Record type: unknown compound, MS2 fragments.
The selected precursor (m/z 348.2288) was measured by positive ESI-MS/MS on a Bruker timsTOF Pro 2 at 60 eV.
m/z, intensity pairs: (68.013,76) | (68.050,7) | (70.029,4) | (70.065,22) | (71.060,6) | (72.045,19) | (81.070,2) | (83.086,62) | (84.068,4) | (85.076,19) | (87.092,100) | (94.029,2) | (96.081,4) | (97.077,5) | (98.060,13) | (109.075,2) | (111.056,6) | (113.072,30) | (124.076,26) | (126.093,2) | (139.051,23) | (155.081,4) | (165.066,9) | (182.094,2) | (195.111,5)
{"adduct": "[M+H]+", "formula": "C19H29N3O3", "smiles": "CCC(C)c1cc(C(=O)N2CCN(C(=O)CC3CCCC3)CC2)on1"}
